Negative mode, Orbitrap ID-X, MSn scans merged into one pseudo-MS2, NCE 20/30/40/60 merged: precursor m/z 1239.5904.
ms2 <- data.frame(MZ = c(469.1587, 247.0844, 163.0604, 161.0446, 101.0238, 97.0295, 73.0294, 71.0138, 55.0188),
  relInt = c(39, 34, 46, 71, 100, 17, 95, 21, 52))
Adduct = [M+Cl]-
Formula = C59H96O25
Fragments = 163.0604 C6H11O5-, 161.0446 C6H9O5-, 101.0238 C4H5O3-, 97.0295 C5H5O2-, 73.0294 C3H5O2-, 71.0138 C3H3O2-, 55.0188 C3H3O-
Class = Prenol lipids
Np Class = Terpenoids; Triterpenoids
Name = Hederasaponin B
Smiles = CC1OC(OC2C(CO)OC(OCC3OC(OC(=O)C45CCC(C)(C)CC4C4=CCC6C7(C)CCC(OC8OCC(O)C(O)C8OC8OC(C)C(O)C(O)C8O)C(C)(C)C7CCC6(C)C4(C)CC5)C(O)C(O)C3O)C(O)C2O)C(O)C(O)C1O
Reported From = Hedera helix, Eleutherococcus senticosus, Anemone flaccida, Pulsatilla cernua and others
